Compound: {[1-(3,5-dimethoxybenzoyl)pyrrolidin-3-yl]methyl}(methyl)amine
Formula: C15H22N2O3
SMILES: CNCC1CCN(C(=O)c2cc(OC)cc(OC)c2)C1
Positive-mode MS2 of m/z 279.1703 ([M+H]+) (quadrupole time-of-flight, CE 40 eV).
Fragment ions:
[77.039, 15], [107.013, 7], [107.050, 21], [109.065, 9], [122.037, 80], [137.061, 100], [165.055, 95]
Collision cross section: 169.6
